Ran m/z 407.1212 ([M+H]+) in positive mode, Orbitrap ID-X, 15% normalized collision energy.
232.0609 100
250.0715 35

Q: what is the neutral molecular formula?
C20H17F3N2O4
Which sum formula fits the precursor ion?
C20H18F3N2O4+
For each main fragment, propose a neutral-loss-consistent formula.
232.0609 C12H10NO4+
Assign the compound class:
Anilides
Structure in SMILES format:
COc1cccc2c1c(O)c(C(=O)N(C)c1ccc(C(F)(F)F)cc1)c(=O)n2C
What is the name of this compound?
Tasquinimod
